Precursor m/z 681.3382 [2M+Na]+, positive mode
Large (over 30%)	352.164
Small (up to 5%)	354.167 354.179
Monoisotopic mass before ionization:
329.1739
Candidate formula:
C18H23N3O3
Instrument:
Bruker timsTOF Pro 2
CE:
60 eV
Collision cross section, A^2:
263.2
